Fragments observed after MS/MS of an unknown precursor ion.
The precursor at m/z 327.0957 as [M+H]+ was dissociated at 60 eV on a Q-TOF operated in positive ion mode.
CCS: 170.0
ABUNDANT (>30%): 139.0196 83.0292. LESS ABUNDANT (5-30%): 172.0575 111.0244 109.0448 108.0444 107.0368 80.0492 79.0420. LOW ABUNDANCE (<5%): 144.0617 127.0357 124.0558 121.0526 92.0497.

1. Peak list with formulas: 111.0244 C6H4FO+; 83.0292 C5H4F+; 80.0492 C5H6N+
2. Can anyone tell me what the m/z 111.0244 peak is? C6H4FO+
3. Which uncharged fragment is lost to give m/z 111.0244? C9H10F2N2O2
4. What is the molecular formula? C15H13F3N2O3
5. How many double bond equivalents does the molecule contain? 9
6. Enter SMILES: c1(C(=O)NCc2cccc(OCC(F)F)n2)ccc(O)cc1F
